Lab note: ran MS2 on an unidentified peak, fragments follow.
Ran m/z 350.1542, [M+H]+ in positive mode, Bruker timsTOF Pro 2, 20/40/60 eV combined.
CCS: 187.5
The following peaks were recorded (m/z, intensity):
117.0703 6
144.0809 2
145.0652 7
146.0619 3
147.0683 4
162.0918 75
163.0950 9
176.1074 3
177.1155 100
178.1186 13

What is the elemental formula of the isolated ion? C17H24N3O3S+
Note: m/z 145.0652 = C10H9O+
Product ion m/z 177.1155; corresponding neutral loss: C6H9N2O2S
Give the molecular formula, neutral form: C17H23N3O3S
Functional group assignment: methoxy; aniline nitrogen; sulfonamide; benzene ring; imidazole
Compound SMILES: COc1ccc(C)c2c1N(S(=O)(=O)c1cn(C(C)C)cn1)CCC2
